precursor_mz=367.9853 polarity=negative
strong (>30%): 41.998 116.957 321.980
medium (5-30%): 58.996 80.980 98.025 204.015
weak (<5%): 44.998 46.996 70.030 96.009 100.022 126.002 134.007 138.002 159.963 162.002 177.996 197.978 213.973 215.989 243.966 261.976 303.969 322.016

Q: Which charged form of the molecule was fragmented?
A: [M+HCOO]-
Q: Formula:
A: C11H14ClNO2S3
Q: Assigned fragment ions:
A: 321.980 C11H13ClNO2S3-; 116.957 C4H2ClS-; 41.998 CNO-
Q: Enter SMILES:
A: O=C(NCC1(O)CSCCSC1)c1ccc(Cl)s1
Q: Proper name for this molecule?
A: 5-Chloro-N-[(6-hydroxy-1,4-dithiepan-6-yl)methyl]thiophene-2-carboxamide
Q: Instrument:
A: Orbitrap ID-X, MSn scans merged into one pseudo-MS2
Q: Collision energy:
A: merged NCE 15/20/40/60
